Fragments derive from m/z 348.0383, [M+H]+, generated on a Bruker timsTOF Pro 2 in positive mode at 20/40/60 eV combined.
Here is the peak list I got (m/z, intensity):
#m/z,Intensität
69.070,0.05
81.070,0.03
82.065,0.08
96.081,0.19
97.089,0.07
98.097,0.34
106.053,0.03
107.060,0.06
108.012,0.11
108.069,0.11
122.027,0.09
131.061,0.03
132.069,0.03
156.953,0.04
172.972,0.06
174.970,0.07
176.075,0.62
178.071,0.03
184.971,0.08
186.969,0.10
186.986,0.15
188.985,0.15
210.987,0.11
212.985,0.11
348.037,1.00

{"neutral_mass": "347.0303", "precursor_ion": "C12H19BrN3O2S+", "fragments": "210.987 C8H8BrN2+; 186.986 C6H8BrN2+; 176.075 C7H14NO2S+; 122.027 C3H8NO2S+; 108.069 C6H8N2+; 108.012 C2H6NO2S+; 98.097 C6H12N+; 96.081 C6H10N+", "formula": "C12H18BrN3O2S", "rdbe": "5", "groups": "aniline nitrogen, sulfonamide, pyridine, piperidine, aryl bromide", "name": "5-bromo-N-[(1-methanesulfonylpiperidin-4-yl)methyl]pyridin-3-amine", "smiles": "CS(=O)(=O)N1CCC(CNc2cncc(Br)c2)CC1"}
